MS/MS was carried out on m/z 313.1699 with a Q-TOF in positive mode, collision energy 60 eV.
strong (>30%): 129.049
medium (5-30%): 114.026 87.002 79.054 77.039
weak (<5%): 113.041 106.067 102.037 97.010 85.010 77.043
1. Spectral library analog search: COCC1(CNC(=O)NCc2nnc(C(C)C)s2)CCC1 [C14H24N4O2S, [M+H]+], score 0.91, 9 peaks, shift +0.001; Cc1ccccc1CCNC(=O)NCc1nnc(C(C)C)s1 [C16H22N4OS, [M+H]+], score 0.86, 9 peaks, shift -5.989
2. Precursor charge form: [M+H]+
3. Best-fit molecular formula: C14H24N4O2S
4. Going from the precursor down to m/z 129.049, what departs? C9H16N2O2
5. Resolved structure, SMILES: CC(C)c1nnc(CNC(=O)NC(C)C2CCOCC2)s1
6. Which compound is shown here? 1-[1-(oxan-4-yl)ethyl]-3-{[5-(propan-2-yl)-1,3,4-thiadiazol-2-yl]methyl}urea
